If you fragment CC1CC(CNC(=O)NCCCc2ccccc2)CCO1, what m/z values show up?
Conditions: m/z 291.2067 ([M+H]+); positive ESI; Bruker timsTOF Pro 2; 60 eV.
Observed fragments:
[65.0396, 46](C5H5+) [67.0553, 160](C5H7+) [77.0396, 74](C6H5+) [79.0552, 39](C6H7+) [80.0630, 49](C6H8+) [83.0862, 21](C6H11+) [91.0549, 1000](C7H7+) [93.0704, 148](C7H9+) [95.0861, 298](C7H11+) [115.0548, 81](C9H7+) [117.0705, 113](C9H9+)
